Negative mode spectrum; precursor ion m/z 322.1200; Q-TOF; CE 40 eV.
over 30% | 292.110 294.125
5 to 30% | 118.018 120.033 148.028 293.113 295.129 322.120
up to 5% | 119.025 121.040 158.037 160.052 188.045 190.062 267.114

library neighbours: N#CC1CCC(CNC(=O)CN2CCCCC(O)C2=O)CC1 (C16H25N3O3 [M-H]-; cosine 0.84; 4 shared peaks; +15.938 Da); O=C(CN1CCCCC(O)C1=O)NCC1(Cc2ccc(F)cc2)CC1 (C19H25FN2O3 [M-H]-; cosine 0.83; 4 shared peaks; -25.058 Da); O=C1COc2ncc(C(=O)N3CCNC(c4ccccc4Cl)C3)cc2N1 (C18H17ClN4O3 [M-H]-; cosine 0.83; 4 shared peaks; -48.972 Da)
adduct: [M-H]-
formula: C18H17N3O3
fragments: 294.125 C17H16N3O2-, 292.110 C17H14N3O2-, 267.114 C16H15N2O2-, 160.052 C8H6N3O-, 148.028 C7H4N2O2-, 120.033 C6H4N2O-, 119.025 C6H3N2O-, 118.018 C6H2N2O-
smiles: O=C1COc2ncc(C(=O)N3CCC(c4ccccc4)C3)cc2N1
